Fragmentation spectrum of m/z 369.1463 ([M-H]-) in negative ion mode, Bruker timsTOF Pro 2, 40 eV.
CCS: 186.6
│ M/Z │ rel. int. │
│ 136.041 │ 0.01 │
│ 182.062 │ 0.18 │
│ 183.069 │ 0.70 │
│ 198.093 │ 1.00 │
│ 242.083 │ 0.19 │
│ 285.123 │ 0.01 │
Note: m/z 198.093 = C13H12NO-. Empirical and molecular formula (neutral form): C20H22N2O5. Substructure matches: carboxylic acid; amide; methoxy; aniline nitrogen; benzene ring; morpholine. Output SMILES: c1c(Nc2ccccc2C(=O)N2CCOC(CC(=O)O)C2)cccc1OC.
